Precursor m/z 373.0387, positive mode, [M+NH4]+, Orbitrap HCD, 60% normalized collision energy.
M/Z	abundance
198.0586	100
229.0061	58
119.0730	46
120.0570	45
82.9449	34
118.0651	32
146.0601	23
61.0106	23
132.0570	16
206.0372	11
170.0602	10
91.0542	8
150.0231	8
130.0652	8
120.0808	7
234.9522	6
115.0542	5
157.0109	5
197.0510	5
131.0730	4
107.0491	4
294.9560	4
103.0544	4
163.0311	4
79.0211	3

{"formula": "C12H15Cl2NO5S", "groups": "amide; sulfone; alcohol; benzene ring", "smiles": "CS(=O)(=O)c1ccc(C(O)C(CO)NC(=O)C(Cl)Cl)cc1", "name": "thiamphenicol"}
